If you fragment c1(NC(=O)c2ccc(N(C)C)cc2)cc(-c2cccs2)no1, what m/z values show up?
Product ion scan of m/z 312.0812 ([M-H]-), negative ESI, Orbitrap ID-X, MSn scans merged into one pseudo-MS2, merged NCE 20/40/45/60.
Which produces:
102.0347|209;131.0613|174;188.0587|56;203.0821|182;312.0802|1000
